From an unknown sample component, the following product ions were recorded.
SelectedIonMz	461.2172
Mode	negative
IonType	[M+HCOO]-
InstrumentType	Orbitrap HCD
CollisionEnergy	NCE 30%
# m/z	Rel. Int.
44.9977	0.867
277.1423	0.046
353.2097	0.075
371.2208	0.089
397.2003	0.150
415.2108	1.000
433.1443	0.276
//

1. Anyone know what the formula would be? C24H32O6
2. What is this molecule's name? Arenobufagin
3. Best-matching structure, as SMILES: CC12CCC(O)CC1CCC1C2C(O)C(=O)C2(C)C(c3ccc(=O)oc3)CCC12O
4. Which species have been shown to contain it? Bufotes viridis, Bufo gargarizans, Bufo bufo, Rhinella marina and 2 more
